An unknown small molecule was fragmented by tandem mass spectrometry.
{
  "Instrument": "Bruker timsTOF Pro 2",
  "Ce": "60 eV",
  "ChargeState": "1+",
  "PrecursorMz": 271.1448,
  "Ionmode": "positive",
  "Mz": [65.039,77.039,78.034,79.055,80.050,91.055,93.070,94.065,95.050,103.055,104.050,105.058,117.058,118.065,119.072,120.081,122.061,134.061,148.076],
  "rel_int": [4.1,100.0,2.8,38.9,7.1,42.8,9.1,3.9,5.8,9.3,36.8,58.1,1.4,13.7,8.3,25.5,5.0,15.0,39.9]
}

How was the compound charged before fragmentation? [M+H]+
Give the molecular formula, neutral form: C16H18N2O2
Write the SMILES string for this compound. COc1ccc(NC(=O)c2ccc(N(C)C)cc2)cc1
